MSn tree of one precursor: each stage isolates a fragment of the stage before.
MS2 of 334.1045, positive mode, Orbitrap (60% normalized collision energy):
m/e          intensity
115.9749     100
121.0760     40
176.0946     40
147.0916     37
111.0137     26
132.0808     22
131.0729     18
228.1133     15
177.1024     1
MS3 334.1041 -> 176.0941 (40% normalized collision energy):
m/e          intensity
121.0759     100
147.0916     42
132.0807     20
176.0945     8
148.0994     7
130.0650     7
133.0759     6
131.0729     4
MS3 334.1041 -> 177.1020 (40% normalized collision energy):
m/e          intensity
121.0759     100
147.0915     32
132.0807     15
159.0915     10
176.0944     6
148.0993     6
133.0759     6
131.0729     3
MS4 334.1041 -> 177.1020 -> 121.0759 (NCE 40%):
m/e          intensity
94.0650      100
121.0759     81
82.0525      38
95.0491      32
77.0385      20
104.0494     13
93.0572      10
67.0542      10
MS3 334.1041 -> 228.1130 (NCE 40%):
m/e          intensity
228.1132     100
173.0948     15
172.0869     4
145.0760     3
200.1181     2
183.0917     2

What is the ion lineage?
C16H20N3OS2+ -(C6H8NS2)-> C10H12N2O+
C16H20N3OS2+ -(C6H7NS2)-> C10H13N2O+ -(C3H4O)-> C7H9N2+
adduct	[M+H]+
formula	C16H19N3OS2
smiles	C1CCc2cc(NCc3ncc(CSC)s3)ccc2NC1=O
